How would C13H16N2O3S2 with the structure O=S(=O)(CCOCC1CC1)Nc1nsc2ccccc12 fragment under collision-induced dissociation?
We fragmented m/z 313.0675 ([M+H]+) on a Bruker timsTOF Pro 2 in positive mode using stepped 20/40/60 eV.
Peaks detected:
313.0684,38 [C13H17N2O3S2+]|259.0214,35 [C9H11N2O3S2+]|241.0105,5 [C9H9N2O2S2+]|204.0723,15|203.0646,10|
195.0594,5|189.0491,7|177.0490,8|175.0334,2|163.0338,9|
150.0256,100 [C7H6N2S+]|136.0219,2 [C7H6NS+]|135.0138,2 [C7H5NS+]|134.0063,7 [C7H4NS+]|118.0532,14|
109.0112,3
CCS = 164.7
